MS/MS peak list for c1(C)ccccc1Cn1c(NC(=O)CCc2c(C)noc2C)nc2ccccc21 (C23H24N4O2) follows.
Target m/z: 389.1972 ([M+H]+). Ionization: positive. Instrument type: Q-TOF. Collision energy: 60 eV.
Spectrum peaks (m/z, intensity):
77.0390 (17, C6H5+), 79.0547 (16, C6H7+), 103.0551 (11, C8H7+), 105.0708 (100, C8H9+)
Ion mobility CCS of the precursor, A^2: 186.1
